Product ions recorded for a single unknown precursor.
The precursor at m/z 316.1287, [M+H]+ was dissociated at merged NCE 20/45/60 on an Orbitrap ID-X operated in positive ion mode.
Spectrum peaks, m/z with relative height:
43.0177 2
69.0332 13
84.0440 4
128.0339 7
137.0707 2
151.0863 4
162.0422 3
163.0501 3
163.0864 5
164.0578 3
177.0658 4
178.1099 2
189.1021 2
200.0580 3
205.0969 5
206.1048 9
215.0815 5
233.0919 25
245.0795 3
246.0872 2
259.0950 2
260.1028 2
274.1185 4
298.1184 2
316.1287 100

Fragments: 233.0919 C12H13N2O3+, 206.1048 C11H14N2O2+, 69.0332 C4H5O+
Formula: C16H17N3O4
Rdbe: 10
Smiles: COc1cc(NC(=O)c2cc(C)on2)ccc1N1CCCC1=O
